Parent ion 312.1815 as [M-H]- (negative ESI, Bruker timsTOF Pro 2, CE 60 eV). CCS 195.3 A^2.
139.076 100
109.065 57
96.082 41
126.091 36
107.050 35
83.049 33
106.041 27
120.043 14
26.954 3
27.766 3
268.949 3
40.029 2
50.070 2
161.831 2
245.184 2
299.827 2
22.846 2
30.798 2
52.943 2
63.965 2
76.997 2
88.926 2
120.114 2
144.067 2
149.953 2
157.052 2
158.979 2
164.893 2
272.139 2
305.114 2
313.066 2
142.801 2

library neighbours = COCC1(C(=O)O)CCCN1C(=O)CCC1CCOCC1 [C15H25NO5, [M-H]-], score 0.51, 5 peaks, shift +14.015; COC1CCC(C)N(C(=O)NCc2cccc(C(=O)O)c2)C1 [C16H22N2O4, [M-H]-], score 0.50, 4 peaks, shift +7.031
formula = C16H27NO5
fragments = 139.076 C8H11O2-, 109.065 C7H9O-, 96.082 C6H10N-
smiles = COCC1(C(=O)O)CCN(C(=O)CCC2CCCCO2)CC1
